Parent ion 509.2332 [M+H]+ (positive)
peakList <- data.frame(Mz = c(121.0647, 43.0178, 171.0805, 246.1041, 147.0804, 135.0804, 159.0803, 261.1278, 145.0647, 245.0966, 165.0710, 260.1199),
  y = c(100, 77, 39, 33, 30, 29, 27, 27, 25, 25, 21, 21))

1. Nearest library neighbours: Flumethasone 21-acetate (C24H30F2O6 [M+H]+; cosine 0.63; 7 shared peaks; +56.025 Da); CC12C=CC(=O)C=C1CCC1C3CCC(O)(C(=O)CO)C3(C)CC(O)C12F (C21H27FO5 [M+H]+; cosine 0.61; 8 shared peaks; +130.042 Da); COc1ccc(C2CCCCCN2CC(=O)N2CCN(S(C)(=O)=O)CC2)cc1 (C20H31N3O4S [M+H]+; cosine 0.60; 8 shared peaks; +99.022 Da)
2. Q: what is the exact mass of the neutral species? 508.2273
3. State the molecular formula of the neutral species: C27H34F2O7
4. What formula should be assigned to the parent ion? C27H35F2O7+
5. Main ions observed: 159.0803 C11H11O+, 147.0804 C10H11O+, 135.0804 C9H11O+, 121.0647 C8H9O+, 43.0178 C2H3O+
6. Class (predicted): Pregnane steroids
7. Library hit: difluprednate
8. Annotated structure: CCCC(=O)OC1(C(=O)COC(C)=O)CCC2C3CC(F)C4=CC(=O)C=CC4(C)C3(F)C(O)CC21C
9. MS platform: Orbitrap ID-X
10. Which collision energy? 60% (normalized)
